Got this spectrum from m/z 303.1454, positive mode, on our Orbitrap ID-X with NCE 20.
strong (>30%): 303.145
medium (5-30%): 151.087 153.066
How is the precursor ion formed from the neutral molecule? [M+H]+. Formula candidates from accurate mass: C15H18N4O3 (+0.8 ppm), C13H20F2N4S (+1.5 ppm), C9H19N8O2P (+4.2 ppm); 16 CHNOPSFCl formulas within 5 ppm. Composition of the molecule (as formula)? C15H18N4O3. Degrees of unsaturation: 9. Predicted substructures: amide, methoxy, pyridine, piperazine. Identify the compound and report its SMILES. c1cnc(N2CCN(C(=O)c3ncoc3C)CC2)cc1OC.
